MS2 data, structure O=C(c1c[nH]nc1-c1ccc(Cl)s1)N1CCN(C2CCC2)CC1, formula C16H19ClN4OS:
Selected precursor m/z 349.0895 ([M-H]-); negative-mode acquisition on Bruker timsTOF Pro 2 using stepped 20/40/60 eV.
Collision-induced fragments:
Dominant (above 30% of base peak)	349.0883 [C16H18ClN4OS-]
Intermediate (5-30%)	105.9748, 285.0801, 313.1127 [C16H17N4OS-], 321.0581 [C14H14ClN4OS-]
Minor (below 5%)	116.9809, 179.0629
Ion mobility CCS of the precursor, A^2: 201.2
